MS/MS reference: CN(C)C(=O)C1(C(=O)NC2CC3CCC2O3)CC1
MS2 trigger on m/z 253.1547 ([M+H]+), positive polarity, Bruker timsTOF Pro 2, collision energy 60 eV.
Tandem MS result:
67.0555=0.05 "C5H7+"
69.0349=0.02 "C4H5O+"
72.0455=1.00 "C3H6NO+"
77.0395=0.99 "C6H5+"
79.0552=0.78 "C6H7+"
94.0658=0.03 "C6H8N+"
95.0499=0.05 "C6H7O+"
97.0291=0.17 "C5H5O2+"
97.0647=0.09 "C6H9O+"
112.0763=0.02 "C6H10NO+"
Ion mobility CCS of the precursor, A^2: 159.5
